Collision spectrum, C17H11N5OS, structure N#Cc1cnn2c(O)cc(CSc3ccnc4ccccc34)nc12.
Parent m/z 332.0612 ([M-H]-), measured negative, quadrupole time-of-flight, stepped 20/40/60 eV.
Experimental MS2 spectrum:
strong (>30%): 332.0619 172.0395
medium (5-30%): 90.0100 171.0311 117.0213 143.0361 116.0250 144.0434 298.0726 144.0201
weak (<5%): 133.0171 299.0806
